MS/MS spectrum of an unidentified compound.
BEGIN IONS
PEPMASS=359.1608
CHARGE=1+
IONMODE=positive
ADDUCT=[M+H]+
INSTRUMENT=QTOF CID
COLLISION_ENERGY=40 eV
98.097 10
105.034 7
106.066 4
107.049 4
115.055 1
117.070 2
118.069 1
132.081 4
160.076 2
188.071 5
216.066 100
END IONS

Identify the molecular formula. C19H22N2O5
Which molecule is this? 1-{4-[(2,5-dioxopyrrolidin-1-yl)methyl]benzamido}cyclohexane-1-carboxylic acid
Translate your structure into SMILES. O=C(NC1(C(=O)O)CCCCC1)c1ccc(CN2C(=O)CCC2=O)cc1
